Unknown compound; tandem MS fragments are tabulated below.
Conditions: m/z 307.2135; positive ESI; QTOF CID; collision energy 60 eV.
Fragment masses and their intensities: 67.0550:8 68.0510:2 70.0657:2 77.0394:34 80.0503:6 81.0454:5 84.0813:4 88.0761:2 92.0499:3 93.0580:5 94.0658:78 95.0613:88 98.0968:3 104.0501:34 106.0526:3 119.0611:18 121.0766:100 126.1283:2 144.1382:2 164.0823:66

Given [M+H]+, one obtains M = 307.2135 - 1.0073 = 306.2062 Da.
Candidate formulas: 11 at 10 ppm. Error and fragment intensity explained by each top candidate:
C9H26N10S -0.1 ppm, 44%
C16H26N4O2 +2.1 ppm, 99%
C9H23FN10O +7.2 ppm, 45%
Fragment-based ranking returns C16H26N4O2; error = +2.1 ppm, RDBE = 6.
Can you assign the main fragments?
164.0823 C8H10N3O+, loss of C8H17NO
121.0766 C7H9N2+, loss of C9H18N2O2
104.0501 C7H6N+, loss of C9H21N3O2
95.0613 C5H7N2+, loss of C11H20N2O2
94.0658 C6H8N+, loss of C10H19N3O2
Putative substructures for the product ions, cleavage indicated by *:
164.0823 *C(=O)NC1CCc2[nH]cnc2C1
121.0766 *C1CCc2[nH]cnc2C1
In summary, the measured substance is CC(C)C1CN(C(=O)NC2CCc3[nH]cnc3C2)CCCO1, of composition C16H26N4O2.
